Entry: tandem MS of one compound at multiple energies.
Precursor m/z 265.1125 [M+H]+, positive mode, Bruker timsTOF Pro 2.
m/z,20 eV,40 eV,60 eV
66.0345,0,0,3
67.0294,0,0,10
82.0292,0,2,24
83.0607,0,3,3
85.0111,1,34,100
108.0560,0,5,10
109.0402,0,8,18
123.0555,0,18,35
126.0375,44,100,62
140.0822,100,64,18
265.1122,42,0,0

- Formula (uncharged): C12H16N4OS
- Top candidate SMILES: COc1nc(C)cc(NCc2sc(C)nc2C)n1
